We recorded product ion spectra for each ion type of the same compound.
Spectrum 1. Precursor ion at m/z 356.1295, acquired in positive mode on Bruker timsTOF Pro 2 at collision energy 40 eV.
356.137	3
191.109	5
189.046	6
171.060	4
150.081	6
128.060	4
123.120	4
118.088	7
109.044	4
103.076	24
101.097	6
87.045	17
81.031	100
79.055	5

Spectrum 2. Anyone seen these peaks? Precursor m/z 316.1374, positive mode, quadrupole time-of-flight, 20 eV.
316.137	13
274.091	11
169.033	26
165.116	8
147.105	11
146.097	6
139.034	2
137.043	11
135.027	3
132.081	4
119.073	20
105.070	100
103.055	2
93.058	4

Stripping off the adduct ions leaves 333.1403 from 356.1295 as [M+Na]+, 333.1407 from 316.1374 as [M+H-H2O]+.
Q: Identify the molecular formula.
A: C18H23NO3S
Q: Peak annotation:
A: from the [M+H-H2O]+ precursor, 274.091 C15H16NO2S+, 169.033 C8H9O2S+, 147.105 C10H13N+, 119.073 C8H9N+, 105.070 C8H9+
Q: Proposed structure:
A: CCC(O)CN(c1ccccc1)S(=O)(=O)c1cc(C)ccc1C
